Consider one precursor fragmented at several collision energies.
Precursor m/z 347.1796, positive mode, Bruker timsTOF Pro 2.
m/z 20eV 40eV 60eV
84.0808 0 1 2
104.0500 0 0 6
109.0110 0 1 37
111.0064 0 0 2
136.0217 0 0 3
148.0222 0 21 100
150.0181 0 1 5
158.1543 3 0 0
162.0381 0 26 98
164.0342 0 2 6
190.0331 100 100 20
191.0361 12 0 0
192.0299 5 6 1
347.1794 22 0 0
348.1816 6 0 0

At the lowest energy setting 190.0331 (C10H8NOS+) is the base peak; at the highest, 148.0222 (C8H6NS+) is.
{"adduct": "[M+H]+", "fragments": "190.0331 C10H8NOS+, 162.0381 C9H8NS+, 148.0222 C8H6NS+", "formula": "C19H26N2O2S", "smiles": "CC(C)COC1CCN(C(=O)CCc2nc3ccccc3s2)CC1", "name": "3-(1,3-benzothiazol-2-yl)-1-[4-(2-methylpropoxy)piperidin-1-yl]propan-1-one"}
